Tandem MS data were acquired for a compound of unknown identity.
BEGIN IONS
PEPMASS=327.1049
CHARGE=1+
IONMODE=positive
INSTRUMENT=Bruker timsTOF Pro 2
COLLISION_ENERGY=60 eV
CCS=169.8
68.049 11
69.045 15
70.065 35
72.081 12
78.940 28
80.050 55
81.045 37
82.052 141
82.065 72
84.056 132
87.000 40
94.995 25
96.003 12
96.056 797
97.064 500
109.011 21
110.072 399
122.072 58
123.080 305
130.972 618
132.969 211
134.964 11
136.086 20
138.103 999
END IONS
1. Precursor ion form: [M+H]+
2. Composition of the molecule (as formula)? C14H19ClN4OS
3. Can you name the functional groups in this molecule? amide; thiophene; aryl chloride
4. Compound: 3-(5-chlorothiophen-2-yl)-N-[2-methyl-1-(5-methyl-4H-1,2,4-triazol-3-yl)propyl]propanamide
5. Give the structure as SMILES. Cc1nnc(C(NC(=O)CCc2ccc(Cl)s2)C(C)C)[nH]1
